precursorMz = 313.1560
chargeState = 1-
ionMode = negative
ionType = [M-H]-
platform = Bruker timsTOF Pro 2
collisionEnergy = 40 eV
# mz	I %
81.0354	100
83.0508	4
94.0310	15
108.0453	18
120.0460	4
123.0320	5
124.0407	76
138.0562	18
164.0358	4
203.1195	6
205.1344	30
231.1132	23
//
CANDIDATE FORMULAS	C18H22N2O3 (+0.7 ppm), C15H26ClF3O (+2.7 ppm), C16H19FN6 (-7.2 ppm), C10H23FN4O6 (+9.9 ppm); 37 CHNOPSFCl formulas within 10 ppm
FORMULA	C18H22N2O3
FRAGMENTS	205.1344 C12H17N2O-; 124.0407 C6H6NO2-; 81.0354 C5H5O-
GROUPS	amide; benzene ring; furan
SMILES	CCCC(NC(=O)CNC(=O)c1ccoc1C)c1ccccc1
